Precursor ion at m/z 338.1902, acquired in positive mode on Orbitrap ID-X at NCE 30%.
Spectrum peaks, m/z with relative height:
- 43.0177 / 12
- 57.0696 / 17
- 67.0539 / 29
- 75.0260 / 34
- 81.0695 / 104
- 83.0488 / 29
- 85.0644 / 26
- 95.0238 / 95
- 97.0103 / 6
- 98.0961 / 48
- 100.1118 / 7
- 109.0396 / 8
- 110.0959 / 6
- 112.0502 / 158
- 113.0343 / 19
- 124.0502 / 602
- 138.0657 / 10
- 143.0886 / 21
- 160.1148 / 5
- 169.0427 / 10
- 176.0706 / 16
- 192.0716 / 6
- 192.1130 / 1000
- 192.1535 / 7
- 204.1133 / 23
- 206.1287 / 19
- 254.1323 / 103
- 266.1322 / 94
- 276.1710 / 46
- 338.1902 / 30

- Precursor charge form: [M+H]+
- what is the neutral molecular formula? C17H27N3O2S
- Annotation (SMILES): CCSC1CCCCN(C(=O)c2ccn(C3CCOCC3)n2)C1
